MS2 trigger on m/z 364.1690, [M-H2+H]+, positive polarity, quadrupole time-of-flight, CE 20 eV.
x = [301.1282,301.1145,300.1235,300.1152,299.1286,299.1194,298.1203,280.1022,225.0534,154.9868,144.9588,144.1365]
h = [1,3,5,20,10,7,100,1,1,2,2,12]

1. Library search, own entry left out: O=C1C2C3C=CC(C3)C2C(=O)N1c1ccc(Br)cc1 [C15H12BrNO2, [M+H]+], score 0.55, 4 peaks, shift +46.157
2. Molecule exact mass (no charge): 365.1758
3. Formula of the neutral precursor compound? C20H28ClNO3
4. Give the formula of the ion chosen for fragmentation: C20H27ClNO3+
5. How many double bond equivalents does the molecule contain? 7
6. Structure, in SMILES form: CCCC1(CO)CCN(C(=O)c2cc(Cl)ccc2OC2CCCC2)C1
